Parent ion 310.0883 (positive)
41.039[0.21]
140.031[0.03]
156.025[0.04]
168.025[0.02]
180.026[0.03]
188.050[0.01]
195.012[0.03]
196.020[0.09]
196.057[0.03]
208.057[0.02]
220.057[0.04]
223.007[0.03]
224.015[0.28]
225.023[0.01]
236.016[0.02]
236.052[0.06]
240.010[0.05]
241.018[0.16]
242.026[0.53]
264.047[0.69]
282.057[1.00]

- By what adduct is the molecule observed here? [M+H]+
- Write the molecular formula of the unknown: C15H13F2NO4
- Can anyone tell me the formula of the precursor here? C15H14F2NO4+
- Formula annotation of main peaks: 282.057 C13H10F2NO4+, 264.047 C13H8F2NO3+, 241.018 C10H5F2NO4+, 224.015 C10H4F2NO3+, 41.039 C3H5+
- Identify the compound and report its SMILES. CCOC(=O)c1cn2c3c(c(F)c(F)cc3c1=O)OCC2C
- Instrument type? Orbitrap ID-X
- Collision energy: NCE 60
